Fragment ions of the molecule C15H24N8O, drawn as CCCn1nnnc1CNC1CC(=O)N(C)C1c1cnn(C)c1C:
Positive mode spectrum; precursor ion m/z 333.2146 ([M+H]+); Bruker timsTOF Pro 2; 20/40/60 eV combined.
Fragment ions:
mz,intensity,formula
96.045,19,C5H6NO+
97.053,17,C3H5N4+
109.077,33,C6H9N2+
125.071,78,C6H9N2O+
133.076,10,C8H9N2+
135.092,15,C8H11N2+
162.102,16,C9H12N3+
178.098,15,C9H12N3O+
190.098,57,C10H12N3O+
221.141,19,C11H17N4O+
237.146,100,C10H17N6O+
302.173,16,C14H20N7O+
CCS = 263.8
